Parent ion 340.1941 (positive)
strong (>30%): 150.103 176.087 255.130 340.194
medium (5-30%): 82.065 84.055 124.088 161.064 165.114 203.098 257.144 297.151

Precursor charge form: [M+H]+
Identify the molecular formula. C19H22FN5
Annotation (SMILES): c1c(F)ccc2nc(C)c(C)c(N3CCC(c4nncn4C)CC3)c12
Instrument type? Bruker timsTOF Pro 2
Collision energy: 40 eV
Collision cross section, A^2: 181.4
